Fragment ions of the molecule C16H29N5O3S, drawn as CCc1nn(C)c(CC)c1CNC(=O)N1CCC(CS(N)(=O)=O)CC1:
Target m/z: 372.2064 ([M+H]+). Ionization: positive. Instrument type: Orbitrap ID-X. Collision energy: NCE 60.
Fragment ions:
56.0130(0.05) 70.0650(0.03) 81.0697(0.04) 82.0650(0.05) 83.0603(0.02) 111.0915(0.08) 123.0916(0.27) 136.0996(0.04) 137.1072(0.10) 139.1229(0.43) 151.1229(1.00) 166.0975(0.02) 194.1287(0.50)
